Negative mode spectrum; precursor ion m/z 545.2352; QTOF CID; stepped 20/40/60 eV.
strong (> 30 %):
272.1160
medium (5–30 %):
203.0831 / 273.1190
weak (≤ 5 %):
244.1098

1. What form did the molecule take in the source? [2M-H]-
2. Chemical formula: C13H15N5O2
3. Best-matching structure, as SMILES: n1(CC2CCCN2C(=O)c2cncc(O)c2)ccnn1
